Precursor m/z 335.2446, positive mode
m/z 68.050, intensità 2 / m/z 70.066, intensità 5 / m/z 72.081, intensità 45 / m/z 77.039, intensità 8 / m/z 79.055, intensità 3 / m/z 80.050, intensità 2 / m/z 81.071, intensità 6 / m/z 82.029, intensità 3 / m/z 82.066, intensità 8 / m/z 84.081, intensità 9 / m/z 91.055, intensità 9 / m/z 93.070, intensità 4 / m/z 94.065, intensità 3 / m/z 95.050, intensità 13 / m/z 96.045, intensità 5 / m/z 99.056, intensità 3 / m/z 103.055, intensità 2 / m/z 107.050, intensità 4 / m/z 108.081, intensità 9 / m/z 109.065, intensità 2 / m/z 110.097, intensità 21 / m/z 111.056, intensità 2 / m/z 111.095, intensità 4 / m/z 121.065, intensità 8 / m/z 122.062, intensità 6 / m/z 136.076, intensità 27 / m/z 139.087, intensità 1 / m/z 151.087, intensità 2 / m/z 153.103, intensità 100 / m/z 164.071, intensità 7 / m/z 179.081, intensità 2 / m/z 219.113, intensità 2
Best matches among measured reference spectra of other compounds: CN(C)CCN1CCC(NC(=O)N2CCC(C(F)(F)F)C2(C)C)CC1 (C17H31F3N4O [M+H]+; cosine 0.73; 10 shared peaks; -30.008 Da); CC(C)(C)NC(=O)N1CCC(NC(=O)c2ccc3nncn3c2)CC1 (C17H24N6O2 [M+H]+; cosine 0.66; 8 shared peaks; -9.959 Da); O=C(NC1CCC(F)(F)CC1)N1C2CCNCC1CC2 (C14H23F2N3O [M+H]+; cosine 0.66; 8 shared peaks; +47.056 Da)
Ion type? [M+H]+
What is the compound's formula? C18H30N4O2
Putative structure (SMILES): CN(C)CCN1CCC(NC(=O)N2CCCc3occc3C2)CC1
MS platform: Bruker timsTOF Pro 2
CE: 60 eV
Collision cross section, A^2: 179.7
